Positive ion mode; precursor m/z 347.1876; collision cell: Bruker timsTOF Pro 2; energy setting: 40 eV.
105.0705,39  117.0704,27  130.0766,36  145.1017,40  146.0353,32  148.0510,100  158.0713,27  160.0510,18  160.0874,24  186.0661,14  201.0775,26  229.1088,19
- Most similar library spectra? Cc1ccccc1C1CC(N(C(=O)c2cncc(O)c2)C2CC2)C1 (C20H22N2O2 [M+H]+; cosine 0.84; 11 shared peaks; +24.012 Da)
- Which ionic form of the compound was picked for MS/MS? [M+H]+
- Formula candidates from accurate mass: C21H22N4O (+2.8 ppm), C17H30O5S (-3.1 ppm), C15H29F3O3S (+4.0 ppm), C11H28F2N6S2 (+5.3 ppm), C10H28ClFN8S (-7.8 ppm); 43 CHNOPSFCl formulas within 10 ppm
- Identify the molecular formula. C21H22N4O
- Precursor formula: C21H23N4O+
- Formula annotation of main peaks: 148.0510 C7H6N3O+, 146.0353 C7H4N3O+, 145.1017 C11H13+, 130.0766 C10H10+, 105.0705 C8H9+
- Loss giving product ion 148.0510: C14H17N
- What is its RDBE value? 13
- Elucidated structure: Cc1ccccc1C1CC(N(C(=O)c2cnc3cn[nH]c3c2)C2CC2)C1
- Name: N-cyclopropyl-N-[3-(2-methylphenyl)cyclobutyl]-1H-pyrazolo[4,3-b]pyridine-6-carboxamide
